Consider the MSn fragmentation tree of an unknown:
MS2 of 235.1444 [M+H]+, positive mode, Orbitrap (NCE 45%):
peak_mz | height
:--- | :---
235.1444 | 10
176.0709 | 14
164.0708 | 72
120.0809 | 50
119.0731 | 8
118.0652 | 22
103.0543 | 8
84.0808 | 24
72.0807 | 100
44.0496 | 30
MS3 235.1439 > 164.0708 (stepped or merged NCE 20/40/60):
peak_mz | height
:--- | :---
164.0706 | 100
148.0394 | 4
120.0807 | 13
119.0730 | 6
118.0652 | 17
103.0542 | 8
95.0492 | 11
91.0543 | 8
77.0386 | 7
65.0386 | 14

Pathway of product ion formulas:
C13H19N2O2+ -(C4H9N)-> C9H10NO2+
1. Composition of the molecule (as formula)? C13H18N2O2
2. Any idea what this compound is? 4-(4-ETHYLPIPERAZIN-1-YL)BENZOIC ACID
3. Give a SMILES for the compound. N1(CC)CCN(c2ccc(C(=O)O)cc2)CC1
